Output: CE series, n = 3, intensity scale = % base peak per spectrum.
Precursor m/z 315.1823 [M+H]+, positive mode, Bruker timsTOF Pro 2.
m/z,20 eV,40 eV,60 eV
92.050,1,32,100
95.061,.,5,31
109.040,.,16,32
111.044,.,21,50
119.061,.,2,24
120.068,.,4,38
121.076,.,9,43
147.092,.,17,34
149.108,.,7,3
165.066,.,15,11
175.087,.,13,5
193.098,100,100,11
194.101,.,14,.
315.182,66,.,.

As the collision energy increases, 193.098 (C10H13N2O2+) gives way to 92.050 (C6H6N+) as the dominant ion.
1. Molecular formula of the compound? C17H22N4O2
2. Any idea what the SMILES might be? N(C)(Cc1cccnc1)C(=O)C1CCCOC1c1nccn1C
3. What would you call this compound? (2R,3R)-N-methyl-2-(1-methyl-1H-imidazol-2-yl)-N-[(pyridin-3-yl)methyl]oxane-3-carboxamide
